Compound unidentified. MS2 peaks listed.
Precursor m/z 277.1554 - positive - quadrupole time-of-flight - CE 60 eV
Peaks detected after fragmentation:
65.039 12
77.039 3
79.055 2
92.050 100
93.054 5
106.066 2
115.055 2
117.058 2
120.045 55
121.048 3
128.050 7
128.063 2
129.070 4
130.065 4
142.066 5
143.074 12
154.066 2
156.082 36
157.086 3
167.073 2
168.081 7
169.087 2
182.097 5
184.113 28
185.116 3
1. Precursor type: [M+H]+
2. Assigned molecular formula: C15H20N2O3
3. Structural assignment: O=C(O)CNC(=O)c1ccccc1NC1CCCCC1
